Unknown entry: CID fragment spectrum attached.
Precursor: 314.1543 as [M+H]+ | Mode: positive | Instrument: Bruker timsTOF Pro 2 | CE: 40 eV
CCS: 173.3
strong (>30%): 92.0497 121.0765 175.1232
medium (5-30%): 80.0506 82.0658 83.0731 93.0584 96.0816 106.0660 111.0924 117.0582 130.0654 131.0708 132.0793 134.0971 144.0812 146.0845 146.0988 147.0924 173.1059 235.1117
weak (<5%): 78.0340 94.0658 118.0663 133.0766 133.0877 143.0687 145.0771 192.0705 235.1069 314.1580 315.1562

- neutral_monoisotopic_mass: 313.1460
- Formula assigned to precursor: C14H24N3O3S+
- Write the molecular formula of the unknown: C14H23N3O3S
- Annotated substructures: methoxy; tertiary amine; sulfonamide; pyridine; piperidine
- Canonical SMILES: COCCS(=O)(=O)NC1CCN(Cc2ccccn2)CC1
- What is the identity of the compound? 2-methoxy-N-{1-[(pyridin-2-yl)methyl]piperidin-4-yl}ethane-1-sulfonamide
